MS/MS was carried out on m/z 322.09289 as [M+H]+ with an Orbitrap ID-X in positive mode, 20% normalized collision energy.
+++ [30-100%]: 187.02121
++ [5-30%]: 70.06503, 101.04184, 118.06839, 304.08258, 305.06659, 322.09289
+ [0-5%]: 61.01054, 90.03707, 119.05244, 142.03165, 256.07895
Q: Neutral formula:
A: C16H19NO2S2
Q: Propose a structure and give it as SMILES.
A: CSCCC(O)CNC(=O)c1ccc(-c2ccsc2)cc1
